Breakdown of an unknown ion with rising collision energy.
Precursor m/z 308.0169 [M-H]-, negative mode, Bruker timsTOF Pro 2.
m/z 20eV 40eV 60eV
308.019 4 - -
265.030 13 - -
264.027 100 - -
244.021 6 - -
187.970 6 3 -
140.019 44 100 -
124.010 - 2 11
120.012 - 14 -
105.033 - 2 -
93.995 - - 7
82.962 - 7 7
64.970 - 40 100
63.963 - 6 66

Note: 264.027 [C10H12ClFNO2S-] is the top peak at low CE, replaced by 64.970 [HO2S-] once the energy is high.
Identify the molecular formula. C11H13ClFNO4S. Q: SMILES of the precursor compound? Cc1c(Cl)cc(S(=O)(=O)N(C)CCF)cc1C(=O)O.
